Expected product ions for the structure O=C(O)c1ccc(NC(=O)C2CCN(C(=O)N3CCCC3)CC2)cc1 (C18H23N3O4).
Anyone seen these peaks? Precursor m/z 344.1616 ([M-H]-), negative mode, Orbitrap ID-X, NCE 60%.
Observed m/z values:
<5%: [108.0453]
5-30%: [136.0402, 41.9981, 203.1191]
>30%: [92.0502]
